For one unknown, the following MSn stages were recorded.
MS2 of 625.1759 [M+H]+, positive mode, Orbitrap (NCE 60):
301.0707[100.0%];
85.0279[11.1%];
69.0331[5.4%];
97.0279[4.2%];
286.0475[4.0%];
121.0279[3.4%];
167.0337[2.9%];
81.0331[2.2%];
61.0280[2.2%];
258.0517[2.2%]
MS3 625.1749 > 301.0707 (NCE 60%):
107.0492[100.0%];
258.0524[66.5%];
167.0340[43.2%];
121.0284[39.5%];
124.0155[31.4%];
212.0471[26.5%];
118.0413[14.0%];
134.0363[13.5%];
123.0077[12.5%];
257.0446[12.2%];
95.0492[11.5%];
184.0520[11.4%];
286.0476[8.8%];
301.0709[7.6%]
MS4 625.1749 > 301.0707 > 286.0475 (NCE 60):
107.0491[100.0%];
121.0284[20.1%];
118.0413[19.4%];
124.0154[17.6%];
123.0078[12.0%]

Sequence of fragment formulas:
C28H33O16+ -(C12H20O10)-> C16H13O6+ -(CH3)-> C15H10O6+
FORMULA	C28H32O16
SMILES	COc1cc(O)c2c(=O)c(OC3OC(CO)C(O)C(O)C3O)c(-c3ccc(OC4OC(CO)C(O)C(O)C4O)cc3)oc2c1
NAME	Complanatuside
MAIN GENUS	Astragalus
